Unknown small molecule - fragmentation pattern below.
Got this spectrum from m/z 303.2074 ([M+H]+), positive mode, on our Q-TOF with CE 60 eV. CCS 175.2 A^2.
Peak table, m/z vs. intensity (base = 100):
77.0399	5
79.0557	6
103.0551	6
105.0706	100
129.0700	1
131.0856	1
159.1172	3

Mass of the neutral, [M+H]+ basis: 303.2074 - 1.0073 = 302.2001 Da
With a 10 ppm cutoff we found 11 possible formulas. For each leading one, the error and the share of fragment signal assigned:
C11H26N8S 0.0 ppm, 91%
C18H26N2O2 +2.3 ppm, 100%
C11H23FN8O +7.4 ppm, 93%
C13H24F2N6 -9.7 ppm, 92%
Formula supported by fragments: C18H26N2O2, +2.3 ppm, RDBE 7.
Consistent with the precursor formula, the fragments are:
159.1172 C12H15+, loss of C6H12N2O2
105.0706 C8H9+, loss of C10H18N2O2
103.0551 C8H7+, loss of C10H20N2O2
79.0557 C6H7+, loss of C12H20N2O2
77.0399 C6H5+, loss of C12H22N2O2; phenyl
Our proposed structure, Cc1cccc(C2(C(=O)NCC(C)(C)C(N)=O)CCCC2)c1, matches the formula C18H26N2O2.
